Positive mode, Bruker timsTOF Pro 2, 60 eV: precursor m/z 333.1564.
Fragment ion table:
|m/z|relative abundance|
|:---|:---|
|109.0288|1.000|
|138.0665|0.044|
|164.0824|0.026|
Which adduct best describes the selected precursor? [M+H]+. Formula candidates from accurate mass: C16H20N4O4 (+2.0 ppm), C11H20F4N4O3 (+5.9 ppm), C11H26FN2O6P (-6.4 ppm), C18H24ClF3 (-8.2 ppm); 47 CHNOPSFCl formulas within 10 ppm. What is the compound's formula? C16H20N4O4. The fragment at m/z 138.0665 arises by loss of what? C10H13NO3. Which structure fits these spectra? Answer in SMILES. C1C(CNc2nccn(C)c2=O)OCCN1C(=O)c1ccoc1C. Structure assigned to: 1-methyl-3-({[4-(2-methylfuran-3-carbonyl)morpholin-2-yl]methyl}amino)-1,2-dihydropyrazin-2-one.
